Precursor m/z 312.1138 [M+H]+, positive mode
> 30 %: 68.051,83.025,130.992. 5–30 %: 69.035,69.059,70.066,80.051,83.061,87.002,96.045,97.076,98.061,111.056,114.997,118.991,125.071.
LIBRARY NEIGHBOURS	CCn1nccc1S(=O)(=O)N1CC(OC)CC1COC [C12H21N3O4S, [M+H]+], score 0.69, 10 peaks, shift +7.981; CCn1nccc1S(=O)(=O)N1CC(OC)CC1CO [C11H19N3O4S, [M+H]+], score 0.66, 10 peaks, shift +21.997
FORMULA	C12H17N5O3S
DIAGNOSTIC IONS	70.066 = pyrrolinium (proline/pyrrolidine immonium)
NAME	5-{1-[(1-ethyl-1H-pyrazol-5-yl)sulfonyl]pyrrolidin-3-yl}-3-methyl-1,2,4-oxadiazole
SMILES	C1CC(c2nc(C)no2)CN1S(=O)(=O)c1ccnn1CC
INSTRUMENT	Bruker timsTOF Pro 2
COLLISION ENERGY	60 eV
